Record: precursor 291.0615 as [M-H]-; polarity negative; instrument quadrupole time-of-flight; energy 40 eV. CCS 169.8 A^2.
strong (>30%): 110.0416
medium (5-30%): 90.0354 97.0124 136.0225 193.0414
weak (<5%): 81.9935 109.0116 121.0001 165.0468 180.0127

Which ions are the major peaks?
193.0414 C9H6FN2O2-, 110.0416 C6H5FN-, 90.0354 C6H4N-
Interpret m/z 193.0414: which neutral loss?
C5H6S
Q: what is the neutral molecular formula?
C14H13FN2O2S
RDBE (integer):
9
Report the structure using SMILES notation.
Cc1ccc(C(=O)NCC(=O)Nc2cccc(F)c2)s1
